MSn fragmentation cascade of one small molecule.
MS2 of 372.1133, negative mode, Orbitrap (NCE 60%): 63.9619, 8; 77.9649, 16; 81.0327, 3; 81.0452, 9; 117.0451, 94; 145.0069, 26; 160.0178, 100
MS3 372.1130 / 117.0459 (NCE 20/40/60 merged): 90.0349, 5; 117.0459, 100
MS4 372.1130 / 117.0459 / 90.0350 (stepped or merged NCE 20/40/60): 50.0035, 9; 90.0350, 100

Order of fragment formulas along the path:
C17H18N5O3S-, minus C10H13N3O3S gives C7H5N2-, minus CHN gives C6H4N-
{"adduct": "[M-H]-", "formula": "C17H19N5O3S", "smiles": "Cn1cnc(S(=O)(=O)N2CCC(C(=O)Nc3cccc(C#N)c3)CC2)c1"}
